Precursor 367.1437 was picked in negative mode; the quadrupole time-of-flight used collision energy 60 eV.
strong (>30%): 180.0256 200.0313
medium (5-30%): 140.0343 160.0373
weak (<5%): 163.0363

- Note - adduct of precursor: [M-H]-
- Candidate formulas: C19H20F4N2O (-0.5 ppm), C14H23F3N4O2S (+4.3 ppm), C9H24ClF3N8S (+6.7 ppm); 82 CHNOPSFCl formulas within 10 ppm
- Formula: C19H20F4N2O
- For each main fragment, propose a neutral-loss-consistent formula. 160.0373 C7H5F3N-
- Which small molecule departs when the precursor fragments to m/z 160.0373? C12H14FNO
- Sum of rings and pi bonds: 9
- What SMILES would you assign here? CC(C)C(NCC(=O)Nc1ccccc1C(F)(F)F)c1ccc(F)cc1
